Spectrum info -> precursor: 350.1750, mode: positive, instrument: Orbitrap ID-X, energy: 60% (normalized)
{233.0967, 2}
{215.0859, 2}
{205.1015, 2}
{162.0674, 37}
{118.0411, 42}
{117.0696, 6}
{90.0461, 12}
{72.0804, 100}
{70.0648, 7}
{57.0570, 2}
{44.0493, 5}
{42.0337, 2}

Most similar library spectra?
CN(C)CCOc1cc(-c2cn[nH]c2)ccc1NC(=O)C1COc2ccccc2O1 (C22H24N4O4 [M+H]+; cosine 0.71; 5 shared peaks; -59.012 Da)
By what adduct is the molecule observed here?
[M+H]+
Enter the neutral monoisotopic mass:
349.1678
Best-fit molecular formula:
C22H23NO3
What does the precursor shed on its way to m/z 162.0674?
C12H14NO
Canonical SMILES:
CN(C)CCOC(=O)c1ccc(COc2cccc3ccccc23)cc1
Name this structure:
2-(dimethylamino)ethyl 4-[(1-naphthyloxy)methyl]benzoate
